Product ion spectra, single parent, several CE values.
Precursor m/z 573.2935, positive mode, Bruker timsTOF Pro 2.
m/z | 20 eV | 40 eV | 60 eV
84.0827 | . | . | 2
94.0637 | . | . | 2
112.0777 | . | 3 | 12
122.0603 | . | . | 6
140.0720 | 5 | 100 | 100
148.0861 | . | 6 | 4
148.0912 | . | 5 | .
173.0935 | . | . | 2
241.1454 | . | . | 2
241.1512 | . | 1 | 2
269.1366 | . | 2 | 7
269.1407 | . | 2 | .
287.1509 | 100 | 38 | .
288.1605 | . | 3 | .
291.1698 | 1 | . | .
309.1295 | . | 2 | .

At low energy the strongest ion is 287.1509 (C15H19N4O2+), but at high energy 140.0720 (C7H10NO2+) outgrows it.
{"adduct": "[2M+H]+", "fragments": "287.1509 C15H19N4O2+; 140.0720 C7H10NO2+", "formula": "C15H18N4O2", "smiles": "c1(NC(=O)CC2CCN(C)C2=O)ccc2c(C)n[nH]c2c1"}
